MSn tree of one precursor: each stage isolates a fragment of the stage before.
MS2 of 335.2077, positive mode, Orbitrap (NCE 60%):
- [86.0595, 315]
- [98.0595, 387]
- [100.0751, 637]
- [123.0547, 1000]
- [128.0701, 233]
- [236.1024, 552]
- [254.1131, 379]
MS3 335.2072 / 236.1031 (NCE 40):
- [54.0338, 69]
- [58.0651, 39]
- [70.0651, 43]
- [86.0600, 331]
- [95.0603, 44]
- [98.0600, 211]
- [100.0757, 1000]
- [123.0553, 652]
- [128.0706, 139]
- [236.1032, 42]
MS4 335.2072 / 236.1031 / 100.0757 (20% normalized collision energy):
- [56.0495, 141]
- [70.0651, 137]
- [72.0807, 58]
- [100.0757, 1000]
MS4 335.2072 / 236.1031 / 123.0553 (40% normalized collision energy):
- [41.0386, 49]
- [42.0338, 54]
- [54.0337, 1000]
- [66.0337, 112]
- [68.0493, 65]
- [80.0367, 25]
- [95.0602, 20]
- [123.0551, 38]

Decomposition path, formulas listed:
C17H27N4O3+, minus C6H13N gives C11H14N3O3+, minus C6H4N2O2 gives C5H10NO+
C17H27N4O3+, minus C6H13N gives C11H14N3O3+, minus C5H7NO2 gives C6H7N2O+
{"adduct": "[M+H]+", "formula": "C17H26N4O3", "smiles": "C1CN(C(=O)c2cc(C)n(CC(=O)NC3CCCCC3)n2)CCO1"}
